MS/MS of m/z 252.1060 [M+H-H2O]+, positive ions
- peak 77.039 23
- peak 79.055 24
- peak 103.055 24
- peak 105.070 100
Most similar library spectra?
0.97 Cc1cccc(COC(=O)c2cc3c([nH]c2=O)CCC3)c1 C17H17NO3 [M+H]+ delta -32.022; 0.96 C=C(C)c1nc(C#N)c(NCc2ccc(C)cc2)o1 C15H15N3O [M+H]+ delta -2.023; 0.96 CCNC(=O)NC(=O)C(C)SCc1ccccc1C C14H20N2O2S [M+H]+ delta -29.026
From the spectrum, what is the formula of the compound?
C13H19NO3S
Molecular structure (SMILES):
O=S(=O)(CCc1ccccc1)NC1CCCC1O
Instrument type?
Bruker timsTOF Pro 2
CE:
40 eV
CCS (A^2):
151.3
